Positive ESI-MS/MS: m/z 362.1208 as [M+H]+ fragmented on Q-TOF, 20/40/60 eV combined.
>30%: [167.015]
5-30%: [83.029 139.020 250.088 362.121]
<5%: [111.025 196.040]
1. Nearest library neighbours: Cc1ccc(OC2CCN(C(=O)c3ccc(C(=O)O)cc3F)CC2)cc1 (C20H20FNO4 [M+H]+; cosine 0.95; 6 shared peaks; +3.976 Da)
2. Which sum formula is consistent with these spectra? C19H17F2NO4
3. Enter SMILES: O=C(O)c1ccc(C(=O)N2CCC(Oc3ccc(F)cc3)CC2)c(F)c1
